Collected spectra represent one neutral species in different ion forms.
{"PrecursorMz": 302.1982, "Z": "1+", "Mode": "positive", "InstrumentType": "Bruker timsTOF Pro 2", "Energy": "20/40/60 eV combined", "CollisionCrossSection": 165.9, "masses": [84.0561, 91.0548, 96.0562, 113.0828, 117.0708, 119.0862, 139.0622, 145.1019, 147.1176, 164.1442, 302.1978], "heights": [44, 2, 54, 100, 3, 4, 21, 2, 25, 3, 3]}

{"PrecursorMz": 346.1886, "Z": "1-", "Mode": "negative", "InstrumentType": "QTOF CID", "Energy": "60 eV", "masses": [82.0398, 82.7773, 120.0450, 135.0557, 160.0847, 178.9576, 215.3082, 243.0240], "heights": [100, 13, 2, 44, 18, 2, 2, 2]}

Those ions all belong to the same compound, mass 301.1909 from 302.1982 as [M+H]+, 301.1904 from 346.1886 as [M+HCOO]-.
Formula	C16H23N5O
Fragments	from the [M+H]+ precursor, 147.1176 C11H15+, 139.0622 C5H7N4O+, 113.0828 C4H9N4+, 96.0562 C4H6N3+, 84.0561 C3H6N3+
Smiles	Cc1cc(C)c(CCNC(=O)NCc2ncnn2C)c(C)c1
Name	3-[(1-methyl-1H-1,2,4-triazol-5-yl)methyl]-1-[2-(2,4,6-trimethylphenyl)ethyl]urea
